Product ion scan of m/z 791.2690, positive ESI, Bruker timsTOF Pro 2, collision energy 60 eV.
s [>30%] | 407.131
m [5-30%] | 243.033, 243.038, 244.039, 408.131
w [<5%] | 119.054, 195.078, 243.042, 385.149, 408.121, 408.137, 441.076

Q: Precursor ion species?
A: [2M+Na]+
Q: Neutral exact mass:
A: 384.1409
Q: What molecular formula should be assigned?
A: C17H19F3N4O3
Q: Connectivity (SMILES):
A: CNC(=O)C1(C)CCN(C(=O)c2ccc3c(c2)[nH]c(=O)n3CC(F)(F)F)C1
